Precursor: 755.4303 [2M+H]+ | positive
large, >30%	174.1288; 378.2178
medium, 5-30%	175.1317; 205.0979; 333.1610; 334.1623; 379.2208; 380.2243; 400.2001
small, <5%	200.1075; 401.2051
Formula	C23H27N3O2
Fragments	378.2178 C23H28N3O2+, 333.1610 C21H21N2O2+, 205.0979 C11H13N2O2+, 174.1288 C12H16N+
Rdbe	12
Smiles	CCNC(=O)c1cccc(CNC(=O)c2cn(CC(C)C)c3ccccc23)c1
Name	N-{[3-(ethylcarbamoyl)phenyl]methyl}-1-(2-methylpropyl)-1H-indole-3-carboxamide
Instrument	Bruker timsTOF Pro 2
Collision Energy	40 eV
Ccs	273.6
